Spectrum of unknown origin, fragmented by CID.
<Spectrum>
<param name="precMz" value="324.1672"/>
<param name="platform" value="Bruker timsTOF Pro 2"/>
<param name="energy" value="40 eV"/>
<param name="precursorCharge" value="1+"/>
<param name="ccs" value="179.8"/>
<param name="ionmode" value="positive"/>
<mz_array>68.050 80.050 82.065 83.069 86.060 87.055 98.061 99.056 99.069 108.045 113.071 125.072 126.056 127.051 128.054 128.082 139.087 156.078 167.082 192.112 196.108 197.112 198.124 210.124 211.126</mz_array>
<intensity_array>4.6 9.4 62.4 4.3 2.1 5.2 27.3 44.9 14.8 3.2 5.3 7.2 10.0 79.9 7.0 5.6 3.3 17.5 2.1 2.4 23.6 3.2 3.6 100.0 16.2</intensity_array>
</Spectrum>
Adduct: [M+H]+
Formula: C14H21N5O4
Smiles: CCn1cc(OC2CN(CC(=O)N3CCNC3=O)CC2O)cn1
